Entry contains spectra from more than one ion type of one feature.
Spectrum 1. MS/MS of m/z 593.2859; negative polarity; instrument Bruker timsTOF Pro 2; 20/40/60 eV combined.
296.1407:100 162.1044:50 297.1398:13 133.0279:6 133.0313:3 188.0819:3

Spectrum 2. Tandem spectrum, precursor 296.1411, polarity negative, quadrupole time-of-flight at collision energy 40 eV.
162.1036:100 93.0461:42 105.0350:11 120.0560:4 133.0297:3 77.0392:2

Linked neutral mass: 297.1466 from 593.2859 as [2M-H]-, 297.1484 from 296.1411 as [M-H]-
- Which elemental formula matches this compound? C17H19N3O2
- Interpreted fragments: from the [2M-H]- precursor, 296.1407 C17H18N3O2-, 188.0819 C10H10N3O-, 162.1044 C9H12N3-, 133.0313 C8H5O2-
- Putative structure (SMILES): Cc1ccnc(C(NC(=O)Cc2ccc(O)cc2)C2CC2)n1
